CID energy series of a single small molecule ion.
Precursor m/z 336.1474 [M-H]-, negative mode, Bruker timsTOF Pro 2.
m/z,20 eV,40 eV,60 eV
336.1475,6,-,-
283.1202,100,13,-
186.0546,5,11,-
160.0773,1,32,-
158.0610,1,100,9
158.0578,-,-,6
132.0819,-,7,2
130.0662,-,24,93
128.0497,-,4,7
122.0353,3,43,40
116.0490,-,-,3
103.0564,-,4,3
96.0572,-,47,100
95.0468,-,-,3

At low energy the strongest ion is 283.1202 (C15H15N4O2-), but at high energy 96.0572 (C4H6N3-) outgrows it.
Which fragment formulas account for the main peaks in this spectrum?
283.1202 C15H15N4O2-; 186.0546 C11H8NO2-; 160.0773 C10H10NO-; 158.0610 C10H8NO-; 130.0662 C9H8N-; 122.0353 C5H4N3O-; 96.0572 C4H6N3-
Which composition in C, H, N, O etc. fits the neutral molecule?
C18H19N5O2
Tentative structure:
Cc1cc(NC(=O)C2CC(=O)N(C)c3ccccc32)nn1CCC#N
